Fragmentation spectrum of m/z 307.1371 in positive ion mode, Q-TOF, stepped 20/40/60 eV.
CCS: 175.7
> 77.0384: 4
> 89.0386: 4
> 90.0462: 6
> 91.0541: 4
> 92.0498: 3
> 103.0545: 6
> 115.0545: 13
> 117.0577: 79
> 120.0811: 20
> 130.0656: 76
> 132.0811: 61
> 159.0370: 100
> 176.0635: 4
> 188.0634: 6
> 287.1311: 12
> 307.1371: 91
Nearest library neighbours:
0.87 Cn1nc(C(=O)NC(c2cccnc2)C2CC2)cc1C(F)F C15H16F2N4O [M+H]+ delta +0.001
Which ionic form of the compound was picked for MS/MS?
[M+H]+
Possible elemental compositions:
C15H16F2N4O (+2.0 ppm), C11H21F3O6 (+2.6 ppm), C12H22F4O2S (+7.1 ppm), C11H22ClF3N2O2 (-7.7 ppm); 34 CHNOPSFCl formulas within 10 ppm
Formula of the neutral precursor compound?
C15H16F2N4O
Major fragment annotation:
287.1311 C15H16FN4O+, 188.0634 C7H8F2N3O+, 159.0370 C6H5F2N2O+, 132.0811 C9H10N+, 130.0656 C9H8N+, 120.0811 C8H10N+, 115.0545 C9H7+, 103.0545 C8H7+
What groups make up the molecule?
amide, pyridine, pyrazole
Connectivity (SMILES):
Cn1nc(C(=O)NCC2CC2c2cccnc2)cc1C(F)F
